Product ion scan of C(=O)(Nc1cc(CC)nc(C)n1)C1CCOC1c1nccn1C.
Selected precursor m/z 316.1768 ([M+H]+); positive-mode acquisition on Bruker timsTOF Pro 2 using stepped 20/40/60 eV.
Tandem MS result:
Tall:
179.0820 [C9H11N2O2+]
Medium:
97.0286 [C5H5O2+] 109.0401 [C5H5N2O+] 111.0557 [C5H7N2O+] 121.0765 [C7H9N2+] 133.0764 [C8H9N2+] 138.1028 [C7H12N3+] 153.1027 [C8H13N2O+] 161.0715 [C9H9N2O+] 164.0824 [C8H10N3O+] 316.1774 [C16H22N5O2+]
Short:
69.0337 [C4H5O+] 80.0498 [C5H6N+] 83.0606 [C4H7N2+] 119.0607 [C7H7N2+] 120.0683 [C7H8N2+] 123.0917 [C7H11N2+] 135.0920 [C8H11N2+] 149.0691 151.0870 [C8H11N2O+]
CCS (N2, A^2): 175.7
